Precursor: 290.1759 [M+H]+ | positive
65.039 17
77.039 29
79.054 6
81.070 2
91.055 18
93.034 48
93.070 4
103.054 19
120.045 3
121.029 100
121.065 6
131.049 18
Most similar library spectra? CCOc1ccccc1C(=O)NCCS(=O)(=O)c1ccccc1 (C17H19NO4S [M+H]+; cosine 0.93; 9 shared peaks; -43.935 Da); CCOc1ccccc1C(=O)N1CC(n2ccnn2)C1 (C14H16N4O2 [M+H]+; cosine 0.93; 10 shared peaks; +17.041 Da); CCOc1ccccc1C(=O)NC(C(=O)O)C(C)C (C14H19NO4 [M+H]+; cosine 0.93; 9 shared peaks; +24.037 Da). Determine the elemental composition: C17H23NO3. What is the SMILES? CCOc1ccccc1C(=O)NC1(C)CCOC1C1CC1. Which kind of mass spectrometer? Bruker timsTOF Pro 2. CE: 60 eV. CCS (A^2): 165.8.
